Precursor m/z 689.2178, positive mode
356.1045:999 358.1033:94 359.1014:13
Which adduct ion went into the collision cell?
[2M+Na]+
Give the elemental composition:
C16H19N3O3S
Instrument:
Bruker timsTOF Pro 2
Which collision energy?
stepped 20/40/60 eV
CCS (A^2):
248.6
